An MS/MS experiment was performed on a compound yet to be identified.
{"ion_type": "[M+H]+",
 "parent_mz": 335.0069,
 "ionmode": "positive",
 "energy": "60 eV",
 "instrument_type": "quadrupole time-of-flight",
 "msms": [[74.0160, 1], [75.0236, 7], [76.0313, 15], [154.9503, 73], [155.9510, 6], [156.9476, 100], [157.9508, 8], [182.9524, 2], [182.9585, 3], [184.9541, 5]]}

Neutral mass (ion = [M+H]+): 335.0069 - 1.0073 = 333.9996 Da.
Allowing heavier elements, C11H15BrN2O3S fits at +2.8 ppm (RDBE 5).
Product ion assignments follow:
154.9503 C6H4Br+, loss of C5H12N2O3S
76.0313 C6H4+, loss of C5H12BrN2O3S
75.0236 C6H3+, loss of C5H13BrN2O3S
Result: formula C11H15BrN2O3S, SMILES O=S(=O)(c1cccc(Br)c1)N(C)CCC(=O)NC
